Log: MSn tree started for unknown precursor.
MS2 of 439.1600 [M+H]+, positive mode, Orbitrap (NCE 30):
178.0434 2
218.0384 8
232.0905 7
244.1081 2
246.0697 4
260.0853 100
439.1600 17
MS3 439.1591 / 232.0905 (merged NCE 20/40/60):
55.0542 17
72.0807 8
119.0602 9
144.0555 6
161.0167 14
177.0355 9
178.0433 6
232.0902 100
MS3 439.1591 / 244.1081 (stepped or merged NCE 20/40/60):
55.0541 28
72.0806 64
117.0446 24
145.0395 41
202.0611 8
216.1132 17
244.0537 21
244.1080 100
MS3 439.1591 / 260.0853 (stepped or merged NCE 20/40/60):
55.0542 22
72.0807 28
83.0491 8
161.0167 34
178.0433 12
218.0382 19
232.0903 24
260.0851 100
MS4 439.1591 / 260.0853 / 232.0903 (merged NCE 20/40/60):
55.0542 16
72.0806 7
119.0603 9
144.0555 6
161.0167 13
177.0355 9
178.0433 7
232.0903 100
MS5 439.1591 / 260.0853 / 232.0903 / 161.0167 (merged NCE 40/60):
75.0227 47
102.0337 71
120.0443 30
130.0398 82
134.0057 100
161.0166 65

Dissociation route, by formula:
C23H24FN4O2S+, minus C11H10FNO2 gives C12H14N3S+
C23H24FN4O2S+, minus C10H10FNO gives C13H14N3OS+, minus CO gives C12H14N3S+
{"formula": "C23H23FN4O2S", "smiles": "CCC(SC1=Nc2ccccc2C2=NC(C(C)C)C(=O)N12)C(=O)Nc1ccc(F)cc1"}
